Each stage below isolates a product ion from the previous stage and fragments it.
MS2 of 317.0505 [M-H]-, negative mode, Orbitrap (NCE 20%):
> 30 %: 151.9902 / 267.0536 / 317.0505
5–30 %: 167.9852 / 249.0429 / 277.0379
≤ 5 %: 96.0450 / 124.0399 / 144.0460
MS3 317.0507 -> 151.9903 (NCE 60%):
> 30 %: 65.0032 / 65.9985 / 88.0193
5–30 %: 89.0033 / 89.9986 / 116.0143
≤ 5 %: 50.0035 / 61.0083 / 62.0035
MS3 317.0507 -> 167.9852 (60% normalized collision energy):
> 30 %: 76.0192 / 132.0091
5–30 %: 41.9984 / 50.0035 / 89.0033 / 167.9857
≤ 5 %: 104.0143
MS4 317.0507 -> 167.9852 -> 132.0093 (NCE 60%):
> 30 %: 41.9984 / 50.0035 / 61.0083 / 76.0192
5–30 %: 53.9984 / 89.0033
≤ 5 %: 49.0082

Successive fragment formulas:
C13H12ClF2N2O3- -(C6H9F2NO2)-> C7H3ClNO-
C13H12ClF2N2O3- -(C6H9F2NO)-> C7H3ClNO2- -(ClH)-> C7H2NO2-
{"formula": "C13H13ClF2N2O3", "smiles": "O=C1CCCC(C(=O)Nc2ccc(Cl)cc2OC(F)F)N1"}
